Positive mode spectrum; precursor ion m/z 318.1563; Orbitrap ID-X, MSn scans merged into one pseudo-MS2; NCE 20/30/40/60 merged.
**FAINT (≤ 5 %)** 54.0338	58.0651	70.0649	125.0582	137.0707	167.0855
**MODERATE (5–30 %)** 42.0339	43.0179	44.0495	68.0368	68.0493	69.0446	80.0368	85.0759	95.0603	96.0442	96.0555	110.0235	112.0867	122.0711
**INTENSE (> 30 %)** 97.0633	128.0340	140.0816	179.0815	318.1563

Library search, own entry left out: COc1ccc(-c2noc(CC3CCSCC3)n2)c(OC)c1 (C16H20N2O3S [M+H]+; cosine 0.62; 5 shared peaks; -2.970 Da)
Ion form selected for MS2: [M+H]+
Formula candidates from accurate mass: C15H19N5O3 (+0.7 ppm), C10H19F4N5O2 (+4.8 ppm), C14H23NO7 (+5.0 ppm); 17 CHNOPSFCl formulas within 5 ppm
Chemical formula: C15H19N5O3
Please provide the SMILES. Cc1cc(C(=O)N2CCC(Oc3cncc(N(C)C)n3)C2)no1
